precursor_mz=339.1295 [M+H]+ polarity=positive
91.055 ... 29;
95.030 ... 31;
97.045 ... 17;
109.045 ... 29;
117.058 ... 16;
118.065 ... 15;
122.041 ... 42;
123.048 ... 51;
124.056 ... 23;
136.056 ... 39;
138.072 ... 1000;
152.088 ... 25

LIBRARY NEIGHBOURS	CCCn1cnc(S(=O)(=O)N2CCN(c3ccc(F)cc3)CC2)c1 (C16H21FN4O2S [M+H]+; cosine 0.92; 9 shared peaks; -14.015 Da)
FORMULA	C15H19FN4O2S
FRAGMENTS	138.072 C8H9FN+; 136.056 C8H7FN+; 122.041 C7H5FN+
SMILES	CC1CN(c2cccc(F)c2)CCN1S(=O)(=O)c1cnn(C)c1
NAME	4-(3-fluorophenyl)-2-methyl-1-[(1-methyl-1H-pyrazol-4-yl)sulfonyl]piperazine
INSTRUMENT	Bruker timsTOF Pro 2
COLLISION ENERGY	60 eV
CCS	176.1
